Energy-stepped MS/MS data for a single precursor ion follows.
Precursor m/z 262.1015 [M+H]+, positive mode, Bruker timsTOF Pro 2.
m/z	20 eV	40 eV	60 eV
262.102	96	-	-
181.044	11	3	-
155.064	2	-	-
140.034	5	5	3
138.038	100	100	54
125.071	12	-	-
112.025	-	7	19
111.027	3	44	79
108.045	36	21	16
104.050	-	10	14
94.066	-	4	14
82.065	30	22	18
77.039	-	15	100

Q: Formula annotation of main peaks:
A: 181.044 C8H9N2OS+; 138.038 C7H8NS+; 125.071 C6H9N2O+; 111.027 C6H7S+; 108.045 C6H6NO+; 82.065 C5H8N+
Q: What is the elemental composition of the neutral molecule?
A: C13H15N3OS
Q: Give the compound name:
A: 4-methyl-N-[(6S)-4,5,6,7-tetrahydro-1,3-benzothiazol-6-yl]-1H-pyrrole-3-carboxamide
Q: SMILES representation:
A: Cc1c[nH]cc1C(=O)NC1CCc2ncsc2C1
